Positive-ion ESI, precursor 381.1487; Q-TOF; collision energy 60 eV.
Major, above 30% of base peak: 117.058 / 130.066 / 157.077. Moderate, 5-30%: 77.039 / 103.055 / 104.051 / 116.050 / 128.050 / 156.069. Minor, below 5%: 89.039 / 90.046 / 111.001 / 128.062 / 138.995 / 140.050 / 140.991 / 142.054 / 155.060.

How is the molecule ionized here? [M+H]+. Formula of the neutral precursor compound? C21H21ClN4O. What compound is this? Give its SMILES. O=C(c1ccc(Cl)cc1)N1CCN(Cc2ccn(-c3ccccc3)n2)CC1.
